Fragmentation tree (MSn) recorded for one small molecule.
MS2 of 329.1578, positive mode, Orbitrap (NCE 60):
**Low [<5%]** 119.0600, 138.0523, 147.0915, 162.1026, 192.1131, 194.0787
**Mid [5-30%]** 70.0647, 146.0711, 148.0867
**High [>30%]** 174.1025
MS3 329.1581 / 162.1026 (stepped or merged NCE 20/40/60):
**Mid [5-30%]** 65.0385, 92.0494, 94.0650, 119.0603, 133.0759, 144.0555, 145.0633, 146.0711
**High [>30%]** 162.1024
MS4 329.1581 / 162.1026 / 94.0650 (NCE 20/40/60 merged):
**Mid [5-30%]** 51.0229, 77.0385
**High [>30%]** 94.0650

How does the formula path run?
C15H20F3N4O+, minus C6H8F3NO gives C9H12N3+, minus C3H4N2 gives C6H8N+
adduct	[M+H]+
formula	C15H19F3N4O
smiles	c12nnc(N3CC(N(C)C(=O)CCC(F)(F)F)C3)cc1CCC2
